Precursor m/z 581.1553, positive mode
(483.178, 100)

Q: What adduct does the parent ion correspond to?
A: [M+H]+
Q: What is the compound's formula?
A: C23H26FN6O9P
Q: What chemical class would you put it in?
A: Benzenoids > Benzene and substituted derivatives > Aniline and substituted anilines
Q: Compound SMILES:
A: COc1cc(Nc2ncc(F)c(Nc3ccc4c(n3)N(COP(=O)(O)O)C(=O)C(C)(C)O4)n2)cc(OC)c1OC
Q: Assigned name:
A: Fostamatinib
Q: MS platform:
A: Orbitrap ID-X
Q: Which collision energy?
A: NCE 20%
